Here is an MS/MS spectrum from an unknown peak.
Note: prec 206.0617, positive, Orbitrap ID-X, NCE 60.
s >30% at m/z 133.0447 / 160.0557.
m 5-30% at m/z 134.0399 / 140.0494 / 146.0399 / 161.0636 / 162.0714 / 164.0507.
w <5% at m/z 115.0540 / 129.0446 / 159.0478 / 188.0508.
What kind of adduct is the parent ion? [M+H]+. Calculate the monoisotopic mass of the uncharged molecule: 205.0539. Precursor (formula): C11H9FNO2+. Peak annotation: 164.0507 C9H7FNO+; 162.0714 C10H9FN+; 161.0636 C10H8FN+; 160.0557 C10H7FN+; 146.0399 C9H5FN+; 140.0494 C10H6N+. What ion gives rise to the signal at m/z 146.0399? C9H5FN+. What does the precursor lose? CO2 (carbon dioxide) to 162.0714; CH2O2 (formic acid (or H2O + CO)) to 160.0557. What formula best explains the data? C11H8FNO2. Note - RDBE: 8. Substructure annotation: carboxylic acid, benzene ring, pyridine, aryl fluoride. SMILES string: Cc1nc2cc(F)ccc2cc1C(=O)O.
